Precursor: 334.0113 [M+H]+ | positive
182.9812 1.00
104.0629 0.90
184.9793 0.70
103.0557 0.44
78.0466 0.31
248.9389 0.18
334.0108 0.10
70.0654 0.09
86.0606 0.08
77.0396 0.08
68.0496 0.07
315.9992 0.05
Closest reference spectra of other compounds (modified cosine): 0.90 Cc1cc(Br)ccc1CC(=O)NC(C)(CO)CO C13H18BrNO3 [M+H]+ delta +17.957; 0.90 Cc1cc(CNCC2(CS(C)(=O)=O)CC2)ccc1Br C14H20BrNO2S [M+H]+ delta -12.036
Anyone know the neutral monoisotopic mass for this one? 333.0034
Neutral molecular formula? C12H16BrNO3S
What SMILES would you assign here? Cc1cc(Br)cc(C)c1S(=O)(=O)N1CCC(O)C1
MS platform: Bruker timsTOF Pro 2
Collision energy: 20/40/60 eV combined
CCS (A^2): 160.7
